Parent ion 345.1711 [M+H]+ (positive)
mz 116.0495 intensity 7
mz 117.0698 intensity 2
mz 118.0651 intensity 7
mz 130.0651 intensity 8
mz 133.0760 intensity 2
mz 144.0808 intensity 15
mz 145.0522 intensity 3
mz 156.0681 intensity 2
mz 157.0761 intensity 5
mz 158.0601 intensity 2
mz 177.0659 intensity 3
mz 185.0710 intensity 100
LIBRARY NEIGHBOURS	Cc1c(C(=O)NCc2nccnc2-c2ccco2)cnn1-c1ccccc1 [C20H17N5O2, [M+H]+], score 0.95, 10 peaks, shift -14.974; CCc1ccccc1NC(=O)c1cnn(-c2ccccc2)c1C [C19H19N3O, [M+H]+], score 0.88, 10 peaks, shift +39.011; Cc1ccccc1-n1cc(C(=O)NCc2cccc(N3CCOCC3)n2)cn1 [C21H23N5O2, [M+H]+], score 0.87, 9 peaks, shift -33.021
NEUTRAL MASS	344.1637
FORMULA	C21H20N4O
FRAGMENTS	185.0710 C11H9N2O+, 144.0808 C10H10N+, 130.0651 C9H8N+
GROUPS	amide, benzene ring, indole, pyrazole
SMILES	Cc1cnn(-c2ccccc2)c1C(=O)NCCc1c[nH]c2ccccc12
NAME	N-[2-(1H-indol-3-yl)ethyl]-4-methyl-1-phenyl-1H-pyrazole-5-carboxamide
INSTRUMENT	Orbitrap ID-X
COLLISION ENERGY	60% (normalized)
